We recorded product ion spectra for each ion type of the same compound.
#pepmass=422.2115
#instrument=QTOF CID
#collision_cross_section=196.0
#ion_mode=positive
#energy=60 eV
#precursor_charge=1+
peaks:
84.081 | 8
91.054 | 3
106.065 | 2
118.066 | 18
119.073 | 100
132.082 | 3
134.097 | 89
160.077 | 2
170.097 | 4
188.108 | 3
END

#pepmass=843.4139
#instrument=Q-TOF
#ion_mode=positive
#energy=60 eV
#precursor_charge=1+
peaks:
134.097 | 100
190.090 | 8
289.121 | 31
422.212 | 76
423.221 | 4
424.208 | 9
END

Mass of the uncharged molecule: 421.2042 from 422.2115 as [M+H]+, 421.2033 from 843.4139 as [2M+H]+.
Neutral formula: C21H31N3O4S. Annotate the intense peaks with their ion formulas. from the [2M+H]+ precursor, 289.121 C12H21N2O4S+; 190.090 C8H16NO2S+; 134.097 C9H12N+. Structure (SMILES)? CCCS(=O)(=O)N1CCC(NC(=O)C2CC(=O)N(c3ccccc3CC)C2)CC1.
